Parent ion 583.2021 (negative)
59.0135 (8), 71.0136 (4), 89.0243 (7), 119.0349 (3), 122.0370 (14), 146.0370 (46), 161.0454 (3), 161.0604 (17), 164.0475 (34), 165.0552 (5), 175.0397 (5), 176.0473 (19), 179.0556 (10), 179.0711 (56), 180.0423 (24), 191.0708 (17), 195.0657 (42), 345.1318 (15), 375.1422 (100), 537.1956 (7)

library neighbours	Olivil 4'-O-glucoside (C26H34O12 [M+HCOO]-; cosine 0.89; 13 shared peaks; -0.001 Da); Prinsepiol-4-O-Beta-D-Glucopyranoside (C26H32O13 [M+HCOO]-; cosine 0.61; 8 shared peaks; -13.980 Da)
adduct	[M+HCOO]-
neutral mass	538.2050
formula	C26H34O12
fragments	375.1422 C20H23O7-, 195.0657 C10H11O4-, 179.0711 C10H11O3-, 164.0475 C9H8O3-, 146.0370 C9H6O2-
class	Lignans, neolignans and related compounds / Lignan glycosides
np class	Shikimates and Phenylpropanoids; Lignans; Furanoid lignans
groups	phenol, alcohol, methoxy, glycoside, benzene ring
name	Olivil 4'-O-beta-D-glucopyranoside
smiles	COc1cc(CC2(O)COC(c3ccc(OC4OC(CO)C(O)C(O)C4O)c(OC)c3)C2CO)ccc1O
instrument	Orbitrap ID-X
collision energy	stepped or merged NCE 15/20/60
